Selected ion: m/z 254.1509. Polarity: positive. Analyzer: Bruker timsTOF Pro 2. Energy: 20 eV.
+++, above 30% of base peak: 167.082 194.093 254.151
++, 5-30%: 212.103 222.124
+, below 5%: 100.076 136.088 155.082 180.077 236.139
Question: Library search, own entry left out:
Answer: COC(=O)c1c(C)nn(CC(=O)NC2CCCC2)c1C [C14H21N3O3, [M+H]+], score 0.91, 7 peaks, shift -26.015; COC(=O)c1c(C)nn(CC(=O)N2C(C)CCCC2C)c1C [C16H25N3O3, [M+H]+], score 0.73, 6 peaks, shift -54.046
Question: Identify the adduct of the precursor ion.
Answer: [M+H]+
Question: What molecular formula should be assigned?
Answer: C12H19N3O3
Question: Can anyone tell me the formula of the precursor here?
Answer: C12H20N3O3+
Question: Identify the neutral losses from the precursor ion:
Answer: CH4O (methanol) to 222.124; C3H6 (propene) to 212.103
Question: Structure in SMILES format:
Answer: COC(=O)c1c(C)nn(CC(=O)NC(C)C)c1C
Question: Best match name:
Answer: methyl 3,5-dimethyl-1-{[(propan-2-yl)carbamoyl]methyl}-1H-pyrazole-4-carboxylate
